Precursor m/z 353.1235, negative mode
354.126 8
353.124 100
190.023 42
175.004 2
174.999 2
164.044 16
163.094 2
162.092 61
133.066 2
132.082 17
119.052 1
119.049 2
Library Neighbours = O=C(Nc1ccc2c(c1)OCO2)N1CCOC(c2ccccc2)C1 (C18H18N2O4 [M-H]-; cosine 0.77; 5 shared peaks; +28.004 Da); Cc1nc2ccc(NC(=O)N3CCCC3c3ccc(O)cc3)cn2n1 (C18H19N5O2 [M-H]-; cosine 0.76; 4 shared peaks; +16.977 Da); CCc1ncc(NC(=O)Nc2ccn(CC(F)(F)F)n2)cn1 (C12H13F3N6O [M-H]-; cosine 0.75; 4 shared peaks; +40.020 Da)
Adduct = [M-H]-
Candidate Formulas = C16H17F3N4O2 (+1.2 ppm), C19H19FN4S (-1.9 ppm), C18H26O3S2 (-4.4 ppm); 83 CHNOPSFCl formulas within 10 ppm
Formula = C16H17F3N4O2
Groups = urea; benzene ring; morpholine; pyrazole; trifluoromethyl
Smiles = Cn1cc(NC(=O)N2CCOC(c3ccccc3)C2)c(C(F)(F)F)n1
Instrument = Bruker timsTOF Pro 2
Collision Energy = 20 eV
Ccs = 181.5
